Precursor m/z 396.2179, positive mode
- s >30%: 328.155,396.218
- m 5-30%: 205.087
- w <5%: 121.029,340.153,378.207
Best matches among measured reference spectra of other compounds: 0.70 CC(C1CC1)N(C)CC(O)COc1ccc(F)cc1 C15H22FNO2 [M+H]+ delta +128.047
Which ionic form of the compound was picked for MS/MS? [M+H]+
From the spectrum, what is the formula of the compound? C24H29NO4
Elucidated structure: COc1ccc(N(C(=O)c2ccc(OCC3CCCO3)cc2)C(C)C2CC2)cc1
MS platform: Bruker timsTOF Pro 2
Which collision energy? 20 eV
Collision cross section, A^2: 202.1
